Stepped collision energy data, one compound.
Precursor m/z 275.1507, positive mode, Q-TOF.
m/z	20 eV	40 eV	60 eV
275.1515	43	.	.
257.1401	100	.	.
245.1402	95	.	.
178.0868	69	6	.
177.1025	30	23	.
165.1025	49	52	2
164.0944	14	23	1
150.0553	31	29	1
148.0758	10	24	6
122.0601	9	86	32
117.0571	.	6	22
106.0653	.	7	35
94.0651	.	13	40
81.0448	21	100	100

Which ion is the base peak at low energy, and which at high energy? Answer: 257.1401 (C14H17N4O+) and 81.0448 (C4H5N2+), respectively.
ADDUCT	[M+H]+
FRAGMENTS	257.1401 C14H17N4O+, 245.1402 C13H17N4O+, 178.0868 C10H12NO2+, 177.1025 C10H13N2O+, 165.1025 C9H13N2O+, 164.0944 C9H12N2O+, 150.0553 C8H8NO2+, 148.0758 C9H10NO+
FORMULA	C14H18N4O2
SMILES	COc1ccc(C2OCCC2NCc2cc[nH]n2)cn1
